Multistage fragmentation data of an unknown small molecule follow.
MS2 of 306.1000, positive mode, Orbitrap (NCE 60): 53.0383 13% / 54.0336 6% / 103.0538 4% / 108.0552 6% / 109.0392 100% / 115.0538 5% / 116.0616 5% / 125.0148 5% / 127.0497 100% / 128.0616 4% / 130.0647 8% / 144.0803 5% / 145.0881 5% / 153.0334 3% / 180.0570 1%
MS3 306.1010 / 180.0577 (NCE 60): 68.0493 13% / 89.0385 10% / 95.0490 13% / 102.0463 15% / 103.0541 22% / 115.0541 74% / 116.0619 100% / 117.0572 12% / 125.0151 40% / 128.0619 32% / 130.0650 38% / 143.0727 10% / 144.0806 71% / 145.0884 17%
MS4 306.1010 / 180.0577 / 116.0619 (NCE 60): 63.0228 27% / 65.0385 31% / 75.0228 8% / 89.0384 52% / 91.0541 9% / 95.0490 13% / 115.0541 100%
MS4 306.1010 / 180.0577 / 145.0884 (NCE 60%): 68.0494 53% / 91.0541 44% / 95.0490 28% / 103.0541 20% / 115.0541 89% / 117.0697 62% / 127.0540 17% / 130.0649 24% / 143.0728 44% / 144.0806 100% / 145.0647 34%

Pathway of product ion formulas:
C15H17ClN3O2+, minus C5H6N2O2 gives C10H11ClN+, minus CH3ClN gives C9H8+
C15H17ClN3O2+, minus C5H6N2O2 gives C10H11ClN+, minus Cl gives C10H11N+
1. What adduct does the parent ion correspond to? [M+H]+
2. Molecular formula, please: C15H16ClN3O2
3. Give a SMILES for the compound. c1cc(C2CN(C(=O)c3cc(C)[nH]n3)CCO2)ccc1Cl
